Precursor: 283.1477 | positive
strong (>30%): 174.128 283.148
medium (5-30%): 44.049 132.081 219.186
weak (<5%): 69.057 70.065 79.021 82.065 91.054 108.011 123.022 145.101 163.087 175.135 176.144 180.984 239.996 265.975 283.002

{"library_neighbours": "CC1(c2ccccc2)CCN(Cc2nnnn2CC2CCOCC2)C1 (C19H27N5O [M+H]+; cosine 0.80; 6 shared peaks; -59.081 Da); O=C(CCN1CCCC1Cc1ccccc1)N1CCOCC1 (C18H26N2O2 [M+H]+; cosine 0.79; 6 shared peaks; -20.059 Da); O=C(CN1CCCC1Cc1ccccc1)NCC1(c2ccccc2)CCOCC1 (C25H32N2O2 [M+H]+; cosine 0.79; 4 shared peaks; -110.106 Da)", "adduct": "[M+H]+", "candidate_formulas": "C14H22N2O2S (+0.8 ppm), C22H18 (-1.5 ppm), C12H24FO4P (+2.8 ppm); 11 CHNOPSFCl formulas within 5 ppm", "formula": "C14H22N2O2S", "smiles": "CN(C)S(=O)(=O)N1CCC(Cc2ccccc2)CC1", "instrument": "Orbitrap ID-X", "collision_energy": "20% (normalized)"}
